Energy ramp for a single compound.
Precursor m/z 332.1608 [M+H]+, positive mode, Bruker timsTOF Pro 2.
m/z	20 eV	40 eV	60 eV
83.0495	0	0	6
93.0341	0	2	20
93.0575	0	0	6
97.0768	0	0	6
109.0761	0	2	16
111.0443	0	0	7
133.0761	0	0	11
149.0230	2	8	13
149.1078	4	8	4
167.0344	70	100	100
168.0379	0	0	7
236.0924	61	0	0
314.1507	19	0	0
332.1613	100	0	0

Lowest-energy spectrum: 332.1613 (C17H22N3O4+) on top. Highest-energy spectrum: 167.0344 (C8H7O4+) on top.
1. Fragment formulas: 314.1507 C17H20N3O3+, 236.0924 C12H14NO4+, 167.0344 C8H7O4+, 149.0230 C8H5O3+, 133.0761 C8H9N2+, 109.0761 C6H9N2+, 93.0341 C6H5O+
2. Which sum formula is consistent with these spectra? C17H21N3O4
3. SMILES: C1CCC(c2cnn(C)c2C)N1C(=O)c1cc(C(=O)O)c(CC)o1
4. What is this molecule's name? 5-[2-(1,5-dimethyl-1H-pyrazol-4-yl)pyrrolidine-1-carbonyl]-2-ethylfuran-3-carboxylic acid
